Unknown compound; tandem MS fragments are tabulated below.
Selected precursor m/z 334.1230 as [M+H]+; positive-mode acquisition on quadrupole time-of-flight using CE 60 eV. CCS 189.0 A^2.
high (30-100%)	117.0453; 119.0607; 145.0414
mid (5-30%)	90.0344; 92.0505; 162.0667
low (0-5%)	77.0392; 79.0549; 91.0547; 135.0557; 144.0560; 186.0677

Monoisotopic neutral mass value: 333.1147. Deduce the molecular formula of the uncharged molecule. C16H19N3O3S. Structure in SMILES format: O=C(NC1CCS(=O)(=O)C2(CCC2)C1)c1ccc2[nH]cnc2c1.
